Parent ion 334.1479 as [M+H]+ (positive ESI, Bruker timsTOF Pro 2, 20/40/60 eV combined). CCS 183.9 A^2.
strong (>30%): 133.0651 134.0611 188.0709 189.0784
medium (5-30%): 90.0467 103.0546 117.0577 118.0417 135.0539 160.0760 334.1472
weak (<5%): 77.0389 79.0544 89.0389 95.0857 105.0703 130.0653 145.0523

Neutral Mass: 333.1399
Precursor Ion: C18H24NO3S+
Fragments: 189.0784 C11H11NO2+; 188.0709 C11H10NO2+; 160.0760 C10H10NO+; 134.0611 C8H8NO+; 90.0467 C7H6+
Diagnostic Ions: 77.0389 = phenyl
Formula: C18H23NO3S
Rdbe: 8
Groups: methoxy; benzene ring
Smiles: COc1ccc(-c2nc(CS(=O)CC3CCCCC3)co2)cc1
